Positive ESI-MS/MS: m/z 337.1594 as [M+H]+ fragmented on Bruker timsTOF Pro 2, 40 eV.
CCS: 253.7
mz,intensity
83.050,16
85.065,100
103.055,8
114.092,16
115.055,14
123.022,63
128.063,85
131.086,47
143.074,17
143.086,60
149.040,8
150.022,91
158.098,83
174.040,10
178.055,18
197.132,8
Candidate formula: C17H24N2O3S
Propose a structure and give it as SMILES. CN(C1CCOCC1)S(=O)(=O)N1CC=C(c2ccccc2)CC1
